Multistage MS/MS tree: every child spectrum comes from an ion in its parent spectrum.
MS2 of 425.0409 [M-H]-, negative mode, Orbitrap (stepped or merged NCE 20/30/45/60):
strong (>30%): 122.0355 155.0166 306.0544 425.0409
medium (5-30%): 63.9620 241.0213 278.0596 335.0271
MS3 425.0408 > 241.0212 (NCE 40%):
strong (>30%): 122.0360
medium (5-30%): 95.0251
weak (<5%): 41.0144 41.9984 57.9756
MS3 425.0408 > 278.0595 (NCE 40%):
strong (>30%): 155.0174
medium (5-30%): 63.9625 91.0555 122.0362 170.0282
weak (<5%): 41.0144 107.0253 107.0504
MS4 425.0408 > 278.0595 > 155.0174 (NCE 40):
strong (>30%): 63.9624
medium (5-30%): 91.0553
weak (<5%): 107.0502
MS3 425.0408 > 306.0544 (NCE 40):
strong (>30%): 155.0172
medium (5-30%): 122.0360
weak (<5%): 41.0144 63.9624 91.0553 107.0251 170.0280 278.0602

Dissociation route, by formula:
C16H17N4O4S3- -(C8H8O3S)-> C8H9N4OS2-
formula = C16H18N4O4S3
smiles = CCSc1nnc(NC(=O)C2CCC(=O)N2S(=O)(=O)c2ccc(C)cc2)s1
name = N-[5-(ETHYLSULFANYL)-1,3,4-THIADIAZOL-2-YL]-1-(4-METHYLBENZENESULFONYL)-5-OXOPYRROLIDINE-2-CARBOXAMIDE
